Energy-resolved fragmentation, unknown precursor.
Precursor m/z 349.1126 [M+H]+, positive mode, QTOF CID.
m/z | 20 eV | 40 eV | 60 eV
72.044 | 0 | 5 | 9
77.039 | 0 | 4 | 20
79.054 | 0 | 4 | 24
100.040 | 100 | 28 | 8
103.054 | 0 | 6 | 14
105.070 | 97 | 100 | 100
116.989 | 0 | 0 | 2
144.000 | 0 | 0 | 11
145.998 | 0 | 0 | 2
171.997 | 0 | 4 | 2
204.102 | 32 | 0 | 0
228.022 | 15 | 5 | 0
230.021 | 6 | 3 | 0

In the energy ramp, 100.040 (C4H6NO2+) starts as the base peak and 105.070 (C8H9+) ends as it.
1. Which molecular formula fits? C18H18ClFN2O2
2. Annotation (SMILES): CC(NC(=O)CCC(=O)Nc1cccc(Cl)c1F)c1ccccc1
